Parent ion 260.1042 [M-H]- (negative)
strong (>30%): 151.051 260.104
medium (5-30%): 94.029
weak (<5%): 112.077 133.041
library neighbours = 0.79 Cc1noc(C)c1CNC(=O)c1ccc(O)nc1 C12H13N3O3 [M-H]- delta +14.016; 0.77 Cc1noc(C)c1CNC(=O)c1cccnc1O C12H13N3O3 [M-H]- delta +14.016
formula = C13H15N3O3
precursor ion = C13H14N3O3-
fragments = 151.051 C7H7N2O2-, 94.029 C5H4NO-
smiles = Cc1noc(C)c1CN(C)C(=O)c1ccc(O)nc1
name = N-[(3,5-dimethyl-1,2-oxazol-4-yl)methyl]-6-hydroxy-N-methylpyridine-3-carboxamide
instrument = Bruker timsTOF Pro 2
collision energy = 20 eV
ccs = 171.9
